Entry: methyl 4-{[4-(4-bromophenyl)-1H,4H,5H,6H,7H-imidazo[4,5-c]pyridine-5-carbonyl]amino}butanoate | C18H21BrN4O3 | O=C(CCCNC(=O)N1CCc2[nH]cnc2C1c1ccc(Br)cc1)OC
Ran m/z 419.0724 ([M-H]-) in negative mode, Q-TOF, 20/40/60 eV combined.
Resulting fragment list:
78.920: 62 (Br-); 246.988: 100 (C11H8BrN2-); 276.014: 21 (C12H11BrN3-); 419.073: 20 (C18H20BrN4O3-)
